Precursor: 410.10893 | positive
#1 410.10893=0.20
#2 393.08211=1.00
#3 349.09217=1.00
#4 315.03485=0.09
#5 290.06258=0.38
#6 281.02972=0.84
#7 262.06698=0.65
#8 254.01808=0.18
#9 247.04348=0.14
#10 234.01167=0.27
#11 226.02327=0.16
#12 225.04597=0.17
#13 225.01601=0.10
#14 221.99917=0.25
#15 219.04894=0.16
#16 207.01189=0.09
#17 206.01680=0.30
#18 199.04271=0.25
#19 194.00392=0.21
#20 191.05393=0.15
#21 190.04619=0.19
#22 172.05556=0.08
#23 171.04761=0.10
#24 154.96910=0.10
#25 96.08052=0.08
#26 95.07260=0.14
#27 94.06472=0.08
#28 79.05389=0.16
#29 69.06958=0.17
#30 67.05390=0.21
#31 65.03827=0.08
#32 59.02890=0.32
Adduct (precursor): [M+H]+
What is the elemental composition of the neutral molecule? C19H18ClF2N3O3
What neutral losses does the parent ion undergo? H3N (ammonia) to 393.08211
Number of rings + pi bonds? 11
Structural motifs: carboxylic acid; primary amine; aniline nitrogen; benzene ring; pyridine; pyrrolidine; aryl fluoride
Structure, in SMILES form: NC1CN(c2c(F)cc3c(=O)c(C(=O)O)cn(C4CC4F)c3c2Cl)CC12CC2
Identity: Sitafloxacin
Which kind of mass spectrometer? Orbitrap ID-X
CE: stepped or merged NCE 20/30/60
